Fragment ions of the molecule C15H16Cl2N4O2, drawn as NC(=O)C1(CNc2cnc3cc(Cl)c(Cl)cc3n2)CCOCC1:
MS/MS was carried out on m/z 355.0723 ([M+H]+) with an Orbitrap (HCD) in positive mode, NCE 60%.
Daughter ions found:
mass,rel_int,Annotation
225.994,100,C9H6Cl2N3+
214.978,40,
213.994,4,C8H6Cl2N3+
198.983,34,C8H5Cl2N2+
196.967,16,C8H3Cl2N2+
97.065,12,C6H9O+
79.054,6,C6H7+
69.070,9,C5H9+
67.054,9,C5H7+
43.018,3,C2H3O+
